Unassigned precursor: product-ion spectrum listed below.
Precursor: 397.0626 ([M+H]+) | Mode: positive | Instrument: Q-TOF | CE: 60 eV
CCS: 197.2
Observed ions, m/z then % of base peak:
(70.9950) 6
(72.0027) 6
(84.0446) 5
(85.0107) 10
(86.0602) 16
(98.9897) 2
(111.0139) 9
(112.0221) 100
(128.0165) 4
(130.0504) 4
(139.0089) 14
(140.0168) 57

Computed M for [M+H]+: 397.0626 - 1.0073 = 396.0553
Taking C17H17ClN2O5S from the 230 candidates at 10 ppm (+1.6 ppm error, RDBE 10).
Annotated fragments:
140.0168 C6H6NOS+, loss of C11H12ClNO4
130.0504 C5H8NO3+, loss of C12H10ClNO2S
128.0165 C5H6NOS+, loss of C12H12ClNO4
112.0221 C5H6NS+, loss of C12H12ClNO5
111.0139 C5H5NS+, loss of C12H13ClNO5
86.0602 C4H8NO+, loss of C13H10ClNO4S
84.0446 C4H6NO+, loss of C13H12ClNO4S
Cleavage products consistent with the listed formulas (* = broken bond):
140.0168 *Cc1nc(C)c(C(*)=O)s1
130.0504 *N1CCOCC1C(=O)O
128.0165 *OCc1nc(C)c(*)s1
112.0221 *Cc1nc(C)c(*)s1
Structure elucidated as c1cc(Cl)ccc1OCc1nc(C)c(C(=O)N2CCOCC2C(=O)O)s1; its formula is C17H17ClN2O5S.
